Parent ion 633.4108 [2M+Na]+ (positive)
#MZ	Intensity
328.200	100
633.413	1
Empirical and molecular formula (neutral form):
C17H27N3O2
Precursor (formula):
C34H54N6NaO4+
Annotate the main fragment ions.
328.200 C17H27N3NaO2+
Instrument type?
Bruker timsTOF Pro 2
CE:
20/40/60 eV combined
CCS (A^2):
284.0
